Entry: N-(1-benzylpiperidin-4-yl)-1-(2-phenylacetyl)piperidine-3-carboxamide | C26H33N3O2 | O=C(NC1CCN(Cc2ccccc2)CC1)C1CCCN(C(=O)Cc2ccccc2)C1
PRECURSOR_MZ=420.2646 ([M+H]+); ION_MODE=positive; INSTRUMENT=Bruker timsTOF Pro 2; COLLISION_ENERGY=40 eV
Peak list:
82.0657,8%; 84.0813,18%; 91.0547,92%; 112.0764,30%; 172.1126,8%; 174.1285,100%; 191.1554,5%; 202.1231,10%; 229.1340,9%; 230.1182,8%; 302.2227,14%; 420.2657,51%
Ion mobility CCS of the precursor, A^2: 196.1
